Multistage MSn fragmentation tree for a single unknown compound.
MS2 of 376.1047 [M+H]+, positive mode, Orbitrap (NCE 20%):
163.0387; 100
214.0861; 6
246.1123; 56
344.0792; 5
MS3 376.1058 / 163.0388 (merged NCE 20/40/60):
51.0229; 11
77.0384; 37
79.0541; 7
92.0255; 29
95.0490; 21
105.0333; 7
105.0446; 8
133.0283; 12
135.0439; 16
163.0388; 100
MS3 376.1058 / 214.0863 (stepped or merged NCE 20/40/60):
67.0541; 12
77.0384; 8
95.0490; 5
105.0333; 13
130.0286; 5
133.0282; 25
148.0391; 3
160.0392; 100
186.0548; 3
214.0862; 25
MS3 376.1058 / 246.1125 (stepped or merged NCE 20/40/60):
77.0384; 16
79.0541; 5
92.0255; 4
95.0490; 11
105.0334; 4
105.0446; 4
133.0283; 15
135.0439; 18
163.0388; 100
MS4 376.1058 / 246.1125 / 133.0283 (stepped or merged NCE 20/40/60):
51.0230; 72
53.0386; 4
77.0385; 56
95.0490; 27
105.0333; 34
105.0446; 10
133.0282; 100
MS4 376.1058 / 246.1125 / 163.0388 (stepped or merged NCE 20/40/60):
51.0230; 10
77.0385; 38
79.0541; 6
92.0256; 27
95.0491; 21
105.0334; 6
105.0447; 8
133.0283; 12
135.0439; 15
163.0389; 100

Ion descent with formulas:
C18H19ClN3O4+, minus C9H12ClN3O gives C9H7O3+
C18H19ClN3O4+, minus C5H7ClN2O2 gives C13H12NO2+
C18H19ClN3O4+, minus C4H3ClN2O gives C14H16NO3+, minus C6H11NO gives C8H5O2+
C18H19ClN3O4+, minus C4H3ClN2O gives C14H16NO3+, minus C5H9N gives C9H7O3+
{"formula": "C18H18ClN3O4", "smiles": "COC(=O)c1ccccc1C(=O)N1CCCC(Oc2ncc(Cl)cn2)C1"}
